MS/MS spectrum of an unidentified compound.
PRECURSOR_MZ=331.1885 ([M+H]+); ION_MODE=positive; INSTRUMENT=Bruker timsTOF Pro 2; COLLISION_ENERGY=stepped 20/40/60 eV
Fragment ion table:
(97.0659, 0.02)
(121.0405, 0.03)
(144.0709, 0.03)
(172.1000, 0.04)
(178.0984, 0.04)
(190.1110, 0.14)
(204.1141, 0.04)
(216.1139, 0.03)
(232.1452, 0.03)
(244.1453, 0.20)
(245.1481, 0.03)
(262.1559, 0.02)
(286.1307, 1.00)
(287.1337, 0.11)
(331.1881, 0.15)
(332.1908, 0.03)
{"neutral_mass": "330.1804", "precursor_ion": "C16H23N6O2+", "neutral_losses": "C2H7N (dimethylamine or ethylamine) to 286.1307", "formula": "C16H22N6O2", "groups": "amide; alcohol; aniline nitrogen; pyridine; piperidine", "smiles": "c1(N2CCCC(O)(Cn3ccnn3)C2)ccc(C(=O)NCC)cn1"}
